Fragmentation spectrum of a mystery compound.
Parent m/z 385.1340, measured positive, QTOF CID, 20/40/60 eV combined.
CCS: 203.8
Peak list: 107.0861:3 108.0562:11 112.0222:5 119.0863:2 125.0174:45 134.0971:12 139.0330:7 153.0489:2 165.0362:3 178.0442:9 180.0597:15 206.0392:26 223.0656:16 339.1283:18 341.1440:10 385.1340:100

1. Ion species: [M+H]+
2. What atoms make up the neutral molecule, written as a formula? C19H20N4O3S
3. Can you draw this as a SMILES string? Cc1cc(C)cc(C(NC(=O)c2sc(-c3cnn(C)c3)nc2C)C(=O)O)c1
